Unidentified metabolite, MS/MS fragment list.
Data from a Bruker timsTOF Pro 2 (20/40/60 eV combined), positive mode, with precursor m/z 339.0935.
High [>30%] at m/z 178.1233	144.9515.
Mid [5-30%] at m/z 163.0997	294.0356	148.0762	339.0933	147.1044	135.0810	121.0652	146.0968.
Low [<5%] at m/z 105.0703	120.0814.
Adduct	[M+H]+
Formula	C16H19ClN2O2S
Smiles	COc1ccc(C(CN(C)C)NC(=O)c2sccc2Cl)cc1
